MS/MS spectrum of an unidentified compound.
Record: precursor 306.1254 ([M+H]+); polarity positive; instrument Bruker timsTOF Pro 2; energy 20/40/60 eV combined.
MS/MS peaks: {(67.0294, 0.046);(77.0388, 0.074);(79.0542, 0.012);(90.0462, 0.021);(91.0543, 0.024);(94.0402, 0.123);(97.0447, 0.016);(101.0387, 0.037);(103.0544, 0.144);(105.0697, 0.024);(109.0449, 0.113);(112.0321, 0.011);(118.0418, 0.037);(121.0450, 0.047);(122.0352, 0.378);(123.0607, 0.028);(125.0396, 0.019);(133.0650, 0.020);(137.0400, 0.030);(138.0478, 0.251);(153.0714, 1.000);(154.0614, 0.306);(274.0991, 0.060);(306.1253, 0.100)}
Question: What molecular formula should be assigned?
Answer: C15H16FN3O3
Question: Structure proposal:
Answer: COC(=O)c1ccc(NC(C)c2ccc(OC)c(F)c2)nn1
